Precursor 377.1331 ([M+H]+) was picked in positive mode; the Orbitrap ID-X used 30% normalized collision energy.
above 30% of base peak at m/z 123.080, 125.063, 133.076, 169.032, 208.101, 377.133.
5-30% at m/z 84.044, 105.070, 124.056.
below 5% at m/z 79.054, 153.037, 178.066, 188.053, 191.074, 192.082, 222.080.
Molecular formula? C19H21FN2O3S. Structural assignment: S(=O)(=O)(NCC1CC(=O)N(c2ccc(F)cc2)C1)c1ccc(C)c(C)c1.
